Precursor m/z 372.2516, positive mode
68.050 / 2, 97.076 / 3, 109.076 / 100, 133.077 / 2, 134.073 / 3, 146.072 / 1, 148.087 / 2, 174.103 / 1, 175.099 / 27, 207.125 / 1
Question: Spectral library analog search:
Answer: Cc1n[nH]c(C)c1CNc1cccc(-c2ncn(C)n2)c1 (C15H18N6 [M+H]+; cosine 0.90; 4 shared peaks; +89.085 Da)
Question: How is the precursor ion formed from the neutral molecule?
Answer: [M+H]+
Question: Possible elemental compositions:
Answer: C19H29N7O (+2.6 ppm), C24H31F2N (+5.0 ppm), C15H35ClFN5O2 (-5.4 ppm), C14H29F4N7 (+6.1 ppm), C20H34FNO4 (-7.7 ppm); 26 CHNOPSFCl formulas within 10 ppm
Question: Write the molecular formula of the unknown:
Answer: C19H29N7O
Question: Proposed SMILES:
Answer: Cc1c(C)nc(C(=O)N(C)C)nc1N1CCC(NCc2nc(C)cn2C)C1
Question: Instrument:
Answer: Bruker timsTOF Pro 2
Question: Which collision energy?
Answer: 60 eV
Question: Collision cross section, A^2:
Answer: 190.9
